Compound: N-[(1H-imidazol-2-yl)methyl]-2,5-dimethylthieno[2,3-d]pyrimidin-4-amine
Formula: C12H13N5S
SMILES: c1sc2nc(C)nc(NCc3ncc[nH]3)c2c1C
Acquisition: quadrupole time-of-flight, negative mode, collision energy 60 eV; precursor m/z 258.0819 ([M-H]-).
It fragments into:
65.015 | 17 = C3HN2-
89.015 | 9
95.991 | 5
110.007 | 26
111.014 | 14
130.042 | 3
135.001 | 12
136.010 | 100
137.017 | 51
146.074 | 3
162.012 | 3 = C7H4N3S-
176.031 | 2 = C8H6N3S-
178.045 | 47 = C8H8N3S-
